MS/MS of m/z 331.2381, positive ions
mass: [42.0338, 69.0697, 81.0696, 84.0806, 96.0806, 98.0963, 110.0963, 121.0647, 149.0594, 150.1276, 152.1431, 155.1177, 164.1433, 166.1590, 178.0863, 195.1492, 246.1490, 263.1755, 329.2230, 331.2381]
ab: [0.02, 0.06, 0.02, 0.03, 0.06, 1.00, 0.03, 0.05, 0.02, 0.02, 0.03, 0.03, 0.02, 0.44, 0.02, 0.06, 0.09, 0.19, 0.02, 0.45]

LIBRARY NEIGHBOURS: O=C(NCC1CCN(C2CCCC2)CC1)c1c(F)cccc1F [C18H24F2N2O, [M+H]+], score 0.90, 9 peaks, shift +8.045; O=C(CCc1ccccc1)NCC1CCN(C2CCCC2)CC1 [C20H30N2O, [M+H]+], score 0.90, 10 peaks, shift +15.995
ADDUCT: [M+H]+
FORMULA: C20H30N2O2
PRECURSOR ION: C20H31N2O2+
SMILES: Cc1cccc(OCC(=O)NCC2CCN(C3CCCC3)CC2)c1
INSTRUMENT: Orbitrap ID-X
COLLISION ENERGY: 45% (normalized)
